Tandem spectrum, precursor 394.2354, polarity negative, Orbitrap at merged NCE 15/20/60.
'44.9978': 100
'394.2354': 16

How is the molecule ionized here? [M+HCOO]-
Q: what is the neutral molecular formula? C19H31N3O3
Structure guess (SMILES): CC(C)(CNC(=O)NC1CCN(C(=O)C2CC2)CC1)C1=CCOCC1
